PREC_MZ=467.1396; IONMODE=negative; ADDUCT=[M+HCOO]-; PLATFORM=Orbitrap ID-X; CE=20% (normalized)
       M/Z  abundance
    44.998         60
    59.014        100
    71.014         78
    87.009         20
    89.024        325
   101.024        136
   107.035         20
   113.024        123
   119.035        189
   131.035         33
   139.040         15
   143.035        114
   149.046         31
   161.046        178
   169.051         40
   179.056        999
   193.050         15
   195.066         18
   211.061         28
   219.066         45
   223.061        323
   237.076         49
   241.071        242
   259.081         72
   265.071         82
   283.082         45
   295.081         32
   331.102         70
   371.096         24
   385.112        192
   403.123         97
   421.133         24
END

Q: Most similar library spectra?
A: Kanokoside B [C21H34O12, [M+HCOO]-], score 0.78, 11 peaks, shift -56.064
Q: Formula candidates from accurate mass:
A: C16H28Cl2N6OS (-2.0 ppm), C17H26O12 (-2.4 ppm), C13H28ClFN4O6S (+2.8 ppm), C19H28F2O4S2 (+4.0 ppm), C15H26ClF3N2O6 (-4.1 ppm); 100 CHNOPSFCl formulas within 5 ppm
Q: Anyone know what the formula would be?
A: C17H26O12
Q: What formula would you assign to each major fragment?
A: 385.112 C17H21O10-, 241.071 C11H13O6-, 223.061 C11H11O5-, 179.056 C6H11O6-, 89.024 C3H5O3-
Q: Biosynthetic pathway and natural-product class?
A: Terpenoids > Monoterpenoids > Iridoids monoterpenoids
Q: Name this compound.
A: Lamiide
Q: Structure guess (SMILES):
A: C12(O)CC(O)C(C)(O)C1C(OC1OC(CO)C(O)C(O)C1O)OC=C2C(=O)OC
